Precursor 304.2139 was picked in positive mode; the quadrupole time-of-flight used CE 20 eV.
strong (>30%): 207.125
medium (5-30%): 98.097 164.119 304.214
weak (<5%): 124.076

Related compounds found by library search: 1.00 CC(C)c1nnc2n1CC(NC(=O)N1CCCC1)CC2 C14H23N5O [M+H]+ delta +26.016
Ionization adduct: [M+H]+
So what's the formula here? C16H25N5O
Note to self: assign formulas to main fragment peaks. 207.125 C10H15N4O+; 164.119 C9H14N3+; 124.076 C7H10NO+; 98.097 C6H12N+
Annotated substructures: urea; piperidine; pyrazole
Top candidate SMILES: CC1=CCCN(C(=O)NC2CCCN(c3ccnn3C)C2)C1
Assigned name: 5-methyl-N-[1-(1-methyl-1H-pyrazol-5-yl)piperidin-3-yl]-1,2,3,6-tetrahydropyridine-1-carboxamide
